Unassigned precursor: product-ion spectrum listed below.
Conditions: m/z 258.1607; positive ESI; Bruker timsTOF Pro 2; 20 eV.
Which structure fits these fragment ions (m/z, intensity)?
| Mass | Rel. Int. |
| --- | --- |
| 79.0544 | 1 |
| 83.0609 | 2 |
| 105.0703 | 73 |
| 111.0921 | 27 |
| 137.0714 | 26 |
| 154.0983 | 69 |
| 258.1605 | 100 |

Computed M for [M+H]+: 258.1607 - 1.0073 = 257.1534
Tolerance 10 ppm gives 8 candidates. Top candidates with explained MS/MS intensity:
C7H21ClFN7 +1.3 ppm, 50%
C12H20FN3O2 -2.1 ppm, 100%
C15H19N3O +2.4 ppm, 100%
C13H24NO2P -4.1 ppm, 38%
C8H16FN9 +8.4 ppm, 52%
Coverage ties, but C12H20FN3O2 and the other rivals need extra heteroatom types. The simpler C15H19N3O is right (+2.4 ppm; RDBE 8).
What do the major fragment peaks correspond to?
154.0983 C7H12N3O+, loss of C8H8
137.0714 C7H9N2O+, loss of C8H11N
111.0921 C6H11N2+, loss of C9H9NO
105.0703 C8H9+, loss of C7H11N3O
Annotated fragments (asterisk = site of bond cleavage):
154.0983 *NC(=O)c1cnn(C)c1CC
137.0714 *C(=O)c1cnn(C)c1CC
111.0921 *c1cnn(C)c1CC
105.0703 *C(C)c1ccccc1
In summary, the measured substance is n1(C)ncc(C(=O)NC(C)c2ccccc2)c1CC, of composition C15H19N3O.
The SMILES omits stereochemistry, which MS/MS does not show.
